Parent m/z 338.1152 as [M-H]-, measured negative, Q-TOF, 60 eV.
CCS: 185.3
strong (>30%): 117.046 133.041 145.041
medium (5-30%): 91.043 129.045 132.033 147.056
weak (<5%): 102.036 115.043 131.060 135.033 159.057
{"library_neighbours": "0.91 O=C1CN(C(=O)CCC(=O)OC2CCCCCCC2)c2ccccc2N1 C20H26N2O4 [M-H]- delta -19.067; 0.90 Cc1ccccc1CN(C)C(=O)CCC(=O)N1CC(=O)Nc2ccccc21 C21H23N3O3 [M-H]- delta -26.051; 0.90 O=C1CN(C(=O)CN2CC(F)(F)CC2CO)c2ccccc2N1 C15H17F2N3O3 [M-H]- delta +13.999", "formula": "C18H17N3O4", "fragments": "147.056 C8H7N2O-; 145.041 C8H5N2O-; 135.033 C7H5NO2-; 133.041 C7H5N2O-; 132.033 C7H4N2O-; 129.045 C8H5N2-; 117.046 C7H5N2-; 91.043 C6H5N-", "groups": "ester, amide, lactam, methoxy, aniline nitrogen, benzene ring", "smiles": "COC(=O)c1cccc(NCC(=O)N2CC(=O)Nc3ccccc32)c1", "name": "methyl 3-{[2-oxo-2-(3-oxo-1,2,3,4-tetrahydroquinoxalin-1-yl)ethyl]amino}benzoate"}
